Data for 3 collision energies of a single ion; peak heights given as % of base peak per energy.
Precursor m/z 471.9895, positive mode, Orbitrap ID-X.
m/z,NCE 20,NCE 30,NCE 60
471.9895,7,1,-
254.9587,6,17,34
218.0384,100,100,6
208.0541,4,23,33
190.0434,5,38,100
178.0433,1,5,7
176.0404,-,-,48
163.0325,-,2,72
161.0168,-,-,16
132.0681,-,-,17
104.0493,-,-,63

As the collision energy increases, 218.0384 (C10H8N3OS+) gives way to 190.0434 (C9H8N3S+) as the dominant ion.
Q: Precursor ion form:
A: [M+H]+
Q: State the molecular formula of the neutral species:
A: C19H14BrN5OS2
Q: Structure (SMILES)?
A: O=C(CSc1ncn(-c2ccccc2)n1)Nc1nc(-c2ccc(Br)cc2)cs1
